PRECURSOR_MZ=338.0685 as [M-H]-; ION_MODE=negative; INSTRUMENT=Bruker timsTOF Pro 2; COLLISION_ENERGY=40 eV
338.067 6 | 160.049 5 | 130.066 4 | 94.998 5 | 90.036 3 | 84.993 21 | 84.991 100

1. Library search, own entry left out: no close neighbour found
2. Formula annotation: C13H16F3NO4S
3. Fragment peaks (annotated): 84.991 CF3O-
4. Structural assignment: CC(NS(=O)(=O)c1cccc(OC(F)(F)F)c1)C1CCCO1
